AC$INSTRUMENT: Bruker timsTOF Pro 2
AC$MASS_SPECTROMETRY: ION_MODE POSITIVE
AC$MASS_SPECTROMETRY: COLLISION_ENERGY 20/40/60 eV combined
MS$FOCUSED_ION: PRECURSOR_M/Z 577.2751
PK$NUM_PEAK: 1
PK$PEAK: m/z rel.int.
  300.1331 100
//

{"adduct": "[2M+Na]+", "formula": "C14H19N3O3"}
